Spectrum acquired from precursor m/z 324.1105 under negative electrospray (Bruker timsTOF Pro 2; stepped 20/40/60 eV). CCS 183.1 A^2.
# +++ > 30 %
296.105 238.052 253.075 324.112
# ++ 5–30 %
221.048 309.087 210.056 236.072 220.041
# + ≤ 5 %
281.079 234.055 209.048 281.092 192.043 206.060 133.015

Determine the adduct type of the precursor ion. [M-H]-. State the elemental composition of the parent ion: C16H14N5O3-. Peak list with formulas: 309.087 C15H11N5O3-, 238.052 C14H8NO3-, 236.072 C15H10NO2-, 220.041 C14H6NO2-, 210.056 C13H8NO2-. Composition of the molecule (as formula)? C16H15N5O3. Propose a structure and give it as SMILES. COc1cccc(C(=O)Nc2cccc(-c3nnn[nH]3)c2)c1OC.
